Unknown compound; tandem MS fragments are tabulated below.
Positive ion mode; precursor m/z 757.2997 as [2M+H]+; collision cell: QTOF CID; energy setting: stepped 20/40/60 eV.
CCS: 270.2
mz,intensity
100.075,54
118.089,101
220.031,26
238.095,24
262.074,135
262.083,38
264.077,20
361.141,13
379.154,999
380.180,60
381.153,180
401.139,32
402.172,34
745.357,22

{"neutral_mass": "378.1459", "precursor_ion": "C36H47Cl2N8O6+", "fragments": "379.154 C18H24ClN4O3+; 262.074 C13H13ClN3O+; 100.075 C5H10NO+", "formula": "C18H23ClN4O3", "rdbe": "9", "groups": "alcohol; urea; benzene ring; pyrrolidine; pyrazole; aryl chloride", "smiles": "c1(Cl)ccccc1-n1ncc(NC(=O)N2CC(O)CC2CO)c1C(C)C"}
